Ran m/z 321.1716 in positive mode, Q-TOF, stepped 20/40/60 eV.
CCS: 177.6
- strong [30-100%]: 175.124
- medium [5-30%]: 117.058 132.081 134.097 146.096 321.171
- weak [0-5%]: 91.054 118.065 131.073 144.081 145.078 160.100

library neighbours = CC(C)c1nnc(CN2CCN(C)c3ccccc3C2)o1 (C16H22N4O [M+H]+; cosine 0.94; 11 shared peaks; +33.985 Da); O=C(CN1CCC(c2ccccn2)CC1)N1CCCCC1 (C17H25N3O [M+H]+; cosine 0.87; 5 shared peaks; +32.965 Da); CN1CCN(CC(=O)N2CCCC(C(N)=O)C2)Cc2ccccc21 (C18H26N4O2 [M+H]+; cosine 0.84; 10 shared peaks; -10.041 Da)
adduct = [M+H]+
formula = C19H20N4O
fragments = 175.124 C11H15N2+, 146.096 C10H12N+, 134.097 C9H12N+, 132.081 C9H10N+, 117.058 C8H7N+
rdbe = 12
smiles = CN1CCN(Cc2nnc(-c3ccccc3)o2)Cc2ccccc21
